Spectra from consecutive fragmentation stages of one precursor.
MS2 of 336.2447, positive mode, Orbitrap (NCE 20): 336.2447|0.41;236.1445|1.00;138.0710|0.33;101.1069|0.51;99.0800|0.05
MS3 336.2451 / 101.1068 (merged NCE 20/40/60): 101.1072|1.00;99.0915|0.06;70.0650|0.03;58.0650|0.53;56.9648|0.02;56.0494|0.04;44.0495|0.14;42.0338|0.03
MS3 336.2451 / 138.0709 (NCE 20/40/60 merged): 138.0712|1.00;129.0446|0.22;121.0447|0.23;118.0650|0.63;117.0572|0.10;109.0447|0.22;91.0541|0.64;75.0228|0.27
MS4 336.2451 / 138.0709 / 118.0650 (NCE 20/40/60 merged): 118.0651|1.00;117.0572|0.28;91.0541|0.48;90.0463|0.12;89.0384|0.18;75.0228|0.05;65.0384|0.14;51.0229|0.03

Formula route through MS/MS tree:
C19H31FN3O+, minus C14H18FNO gives C5H13N2+
C19H31FN3O+, minus C11H22N2O gives C8H9FN+, minus FH gives C8H8N+
- Adduct: [M+H]+
- Assigned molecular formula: C19H30FN3O
- Please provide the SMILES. CN1CCN(C(CNC(=O)CC(C)(C)C)c2ccc(F)cc2)CC1
